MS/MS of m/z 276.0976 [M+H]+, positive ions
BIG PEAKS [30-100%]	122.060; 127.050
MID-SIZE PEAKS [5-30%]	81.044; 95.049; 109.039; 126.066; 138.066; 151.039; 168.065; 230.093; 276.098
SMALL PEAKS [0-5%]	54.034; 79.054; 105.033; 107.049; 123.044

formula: C13H13N3O4
precursor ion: C13H14N3O4+
fragments: 230.093 C12H12N3O2+, 151.039 C8H7O3+, 138.066 C6H8N3O+, 126.066 C5H8N3O+, 122.060 C7H8NO+, 109.039 C5H5N2O+, 95.049 C6H7O+, 81.044 C4H5N2+
smiles: Cc1ncc(C(=O)N2CCc3occc3C2C(=O)O)[nH]1
instrument: Orbitrap ID-X
collision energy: NCE 20/30/60 merged
